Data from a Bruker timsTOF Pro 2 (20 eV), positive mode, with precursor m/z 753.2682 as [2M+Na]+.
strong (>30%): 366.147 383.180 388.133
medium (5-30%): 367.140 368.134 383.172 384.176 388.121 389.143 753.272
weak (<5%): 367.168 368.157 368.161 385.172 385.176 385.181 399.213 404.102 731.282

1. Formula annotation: C17H23N3O4S
